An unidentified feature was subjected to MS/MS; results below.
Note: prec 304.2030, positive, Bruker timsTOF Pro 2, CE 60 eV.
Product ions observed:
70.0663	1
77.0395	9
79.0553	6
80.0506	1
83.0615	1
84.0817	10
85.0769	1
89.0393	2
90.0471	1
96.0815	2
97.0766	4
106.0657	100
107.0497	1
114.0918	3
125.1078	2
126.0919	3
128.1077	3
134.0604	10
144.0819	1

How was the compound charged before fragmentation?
[M+H]+
Composition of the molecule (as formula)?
C17H25N3O2
Present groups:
amide; tertiary amine; benzene ring; piperazine
Deduced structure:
NC(=O)c1ccc(CN2CCN(C3CCOCC3)CC2)cc1
